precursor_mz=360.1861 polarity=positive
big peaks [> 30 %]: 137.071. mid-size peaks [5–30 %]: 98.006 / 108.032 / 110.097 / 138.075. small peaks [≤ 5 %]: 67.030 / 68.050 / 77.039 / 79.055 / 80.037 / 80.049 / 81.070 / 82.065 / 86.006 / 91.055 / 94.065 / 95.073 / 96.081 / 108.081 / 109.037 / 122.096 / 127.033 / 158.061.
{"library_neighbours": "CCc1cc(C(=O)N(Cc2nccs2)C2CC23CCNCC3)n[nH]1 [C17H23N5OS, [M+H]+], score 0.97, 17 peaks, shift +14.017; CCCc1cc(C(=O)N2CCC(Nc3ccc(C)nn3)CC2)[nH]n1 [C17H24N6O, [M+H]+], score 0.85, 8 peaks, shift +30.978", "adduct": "[M+H]+", "formula": "C18H25N5OS", "precursor_ion": "C18H26N5OS+", "fragments": "137.071 C7H9N2O+; 110.097 C7H12N+; 98.006 C4H4NS+; 96.081 C6H10N+; 79.055 C6H7+", "smiles": "CCCc1cc(C(=O)N(Cc2nccs2)C2CC23CCNCC3)[nH]n1", "instrument": "Bruker timsTOF Pro 2", "collision_energy": "60 eV", "ccs": "188.8"}
